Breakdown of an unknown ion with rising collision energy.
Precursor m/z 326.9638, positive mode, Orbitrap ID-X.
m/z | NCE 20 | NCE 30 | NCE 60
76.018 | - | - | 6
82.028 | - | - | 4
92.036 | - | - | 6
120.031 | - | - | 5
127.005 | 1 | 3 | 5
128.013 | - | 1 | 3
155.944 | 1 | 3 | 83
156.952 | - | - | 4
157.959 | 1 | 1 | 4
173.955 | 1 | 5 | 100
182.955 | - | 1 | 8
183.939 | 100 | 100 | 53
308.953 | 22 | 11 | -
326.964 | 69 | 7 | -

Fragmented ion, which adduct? [M+H]+
Determine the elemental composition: C11H8BrClN4O
Best-matching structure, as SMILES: O=C(NNc1cccc(Cl)n1)c1cncc(Br)c1
What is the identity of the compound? 5-bromo-N'-(6-chloro-2-pyridinyl)nicotinohydrazide
